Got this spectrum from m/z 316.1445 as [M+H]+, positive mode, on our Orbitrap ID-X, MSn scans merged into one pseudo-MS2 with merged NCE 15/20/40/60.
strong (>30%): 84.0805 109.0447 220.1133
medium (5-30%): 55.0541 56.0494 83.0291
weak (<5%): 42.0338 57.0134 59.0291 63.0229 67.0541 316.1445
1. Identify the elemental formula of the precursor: C17H19FN3O2+
2. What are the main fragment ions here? 220.1133 C13H15FNO+; 109.0447 C7H6F+; 84.0805 C5H10N+
3. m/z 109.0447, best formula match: C7H6F+
4. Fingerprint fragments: 109.0447 = fluorobenzyl; 84.0805 = tetrahydropyridinium (piperidine type)
5. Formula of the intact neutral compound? C17H18FN3O2
6. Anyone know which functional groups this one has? amide, benzene ring, piperidine, aryl fluoride
7. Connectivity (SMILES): O=C(Cc1ccc(F)cc1)N1CCCC(Oc2cnccn2)C1
